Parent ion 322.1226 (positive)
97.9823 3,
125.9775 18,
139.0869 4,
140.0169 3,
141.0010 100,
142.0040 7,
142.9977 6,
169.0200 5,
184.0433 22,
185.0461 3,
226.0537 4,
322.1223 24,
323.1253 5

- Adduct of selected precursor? [M+H]+
- Elemental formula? C15H19N3O3S
- Structure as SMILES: COc1ccsc1C(=O)N1CCOCC1c1c(C)n[nH]c1C
- MS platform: Bruker timsTOF Pro 2
- Energy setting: 20/40/60 eV combined
- CCS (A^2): 174.4
